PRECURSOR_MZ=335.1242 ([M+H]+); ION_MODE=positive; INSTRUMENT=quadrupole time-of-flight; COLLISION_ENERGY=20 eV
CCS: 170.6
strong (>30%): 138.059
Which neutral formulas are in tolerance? C14H20F2N2O3S (+2.0 ppm), C11H19ClF4N4O (-4.3 ppm), C8H23ClN6O4S (-6.2 ppm), C9H23N2O9P (+8.4 ppm), C8H21Cl2FN8O (-9.0 ppm); 77 CHNOPSFCl formulas within 10 ppm
Determine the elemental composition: C14H20F2N2O3S
Compute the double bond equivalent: 5
Give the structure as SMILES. CC(CNC(=O)N(C)CCS(C)(=O)=O)c1ccc(F)c(F)c1
